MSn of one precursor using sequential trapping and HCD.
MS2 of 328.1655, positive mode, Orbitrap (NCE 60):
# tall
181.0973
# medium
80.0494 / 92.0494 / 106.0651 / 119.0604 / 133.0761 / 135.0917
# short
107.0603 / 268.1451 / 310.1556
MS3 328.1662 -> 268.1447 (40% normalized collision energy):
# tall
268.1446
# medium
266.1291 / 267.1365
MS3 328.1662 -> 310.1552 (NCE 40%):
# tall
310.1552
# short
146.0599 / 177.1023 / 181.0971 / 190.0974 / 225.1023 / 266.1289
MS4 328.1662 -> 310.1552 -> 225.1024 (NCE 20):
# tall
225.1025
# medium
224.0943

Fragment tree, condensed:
C18H22N3O3+ -(C2H4O2)-> C16H18N3O+
C18H22N3O3+ -(H2O)-> C18H20N3O2+ -(C4H7NO)-> C14H13N2O+
adduct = [M+H]+
formula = C18H21N3O3
smiles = COc1ccc(C)cc1NC(=O)c1cc(N2CCOCC2)ccn1
